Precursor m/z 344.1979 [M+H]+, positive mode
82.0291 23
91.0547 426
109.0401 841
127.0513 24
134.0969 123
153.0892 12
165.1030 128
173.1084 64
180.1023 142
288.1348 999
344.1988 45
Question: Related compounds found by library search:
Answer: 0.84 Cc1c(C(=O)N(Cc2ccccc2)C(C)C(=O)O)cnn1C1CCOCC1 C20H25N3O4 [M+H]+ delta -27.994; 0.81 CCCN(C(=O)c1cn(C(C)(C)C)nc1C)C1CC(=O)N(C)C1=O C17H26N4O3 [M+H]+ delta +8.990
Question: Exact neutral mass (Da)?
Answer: 343.1896
Question: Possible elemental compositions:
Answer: C12H31ClN5O2P (+0.7 ppm), C16H32ClF2NS (-1.7 ppm), C10H27FN7O3P (+2.7 ppm), C19H25N3O3 (+3.0 ppm), C19H28ClF2N (+8.1 ppm); 39 CHNOPSFCl formulas within 10 ppm
Question: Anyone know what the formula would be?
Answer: C19H25N3O3
Question: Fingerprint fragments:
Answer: 91.0547 = benzyl/tropylium
Question: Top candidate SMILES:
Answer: Cc1c(C(=O)N(Cc2ccccc2)C(C)C(=O)O)cnn1C(C)(C)C
Question: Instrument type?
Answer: Bruker timsTOF Pro 2
Question: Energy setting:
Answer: stepped 20/40/60 eV
Question: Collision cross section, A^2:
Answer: 181.1
